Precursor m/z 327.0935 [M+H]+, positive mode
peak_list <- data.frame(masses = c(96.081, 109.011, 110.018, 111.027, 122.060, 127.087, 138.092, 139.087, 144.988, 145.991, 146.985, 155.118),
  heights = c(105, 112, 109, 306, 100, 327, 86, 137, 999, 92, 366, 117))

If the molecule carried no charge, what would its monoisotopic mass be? 326.0856. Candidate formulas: C8H10F4N8O2 (-0.2 ppm), C15H19ClN2O2S (+2.0 ppm), C13H24ClO3PS (-3.1 ppm), C11H23N2O3PS2 (-7.8 ppm); 82 CHNOPSFCl formulas within 10 ppm. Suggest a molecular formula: C15H19ClN2O2S. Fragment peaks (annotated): 155.118 C8H15N2O+, 144.988 C6H6ClS+, 139.087 C7H11N2O+, 127.087 C6H11N2O+, 111.027 C6H7S+, 110.018 C6H6S+, 109.011 C6H5S+, 96.081 C6H10N+. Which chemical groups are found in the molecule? amide, lactam, piperidine, thiophene, aryl chloride. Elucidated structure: CC(C(=O)N1CCCC2(CNC(=O)C2)C1)c1ccc(Cl)s1. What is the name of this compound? 7-[2-(5-chlorothiophen-2-yl)propanoyl]-2,7-diazaspiro[4.5]decan-3-one. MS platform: Bruker timsTOF Pro 2. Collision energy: 40 eV. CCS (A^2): 171.9.
